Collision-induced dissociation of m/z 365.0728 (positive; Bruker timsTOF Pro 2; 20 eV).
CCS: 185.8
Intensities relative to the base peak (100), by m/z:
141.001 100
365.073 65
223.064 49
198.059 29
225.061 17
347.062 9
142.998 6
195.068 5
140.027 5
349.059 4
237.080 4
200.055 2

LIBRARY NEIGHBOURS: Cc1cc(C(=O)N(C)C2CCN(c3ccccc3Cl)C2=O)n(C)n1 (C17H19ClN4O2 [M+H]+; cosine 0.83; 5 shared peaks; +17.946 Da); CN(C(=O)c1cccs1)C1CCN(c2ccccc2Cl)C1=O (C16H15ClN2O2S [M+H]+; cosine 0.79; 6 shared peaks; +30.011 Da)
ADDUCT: [M+H]+
NEUTRAL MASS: 364.0648
FORMULA: C17H17ClN2O3S
FRAGMENTS: 347.062 C17H16ClN2O2S+, 223.064 C11H12ClN2O+, 198.059 C9H12NO2S+, 195.068 C10H12ClN2+, 141.001 C6H5O2S+
NEUTRAL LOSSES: H2O (water) to 347.062
SMILES: CN(Cc1csc(C(=O)O)c1)C1CCN(c2ccccc2Cl)C1=O
